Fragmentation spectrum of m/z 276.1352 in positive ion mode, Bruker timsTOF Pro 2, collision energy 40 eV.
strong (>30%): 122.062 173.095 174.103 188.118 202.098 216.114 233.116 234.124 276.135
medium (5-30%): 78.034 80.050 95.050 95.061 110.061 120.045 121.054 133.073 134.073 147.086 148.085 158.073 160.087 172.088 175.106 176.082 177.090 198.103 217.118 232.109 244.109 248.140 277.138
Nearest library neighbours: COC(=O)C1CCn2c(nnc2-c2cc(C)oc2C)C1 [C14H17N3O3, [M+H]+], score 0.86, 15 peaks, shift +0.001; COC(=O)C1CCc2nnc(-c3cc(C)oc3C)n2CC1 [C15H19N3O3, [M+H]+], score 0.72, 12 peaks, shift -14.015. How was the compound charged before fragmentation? [M+H]+. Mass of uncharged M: 275.1270. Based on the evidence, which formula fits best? C14H17N3O3. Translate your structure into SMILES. COC(=O)C1CCc2nnc(-c3cc(C)oc3C)n2C1.
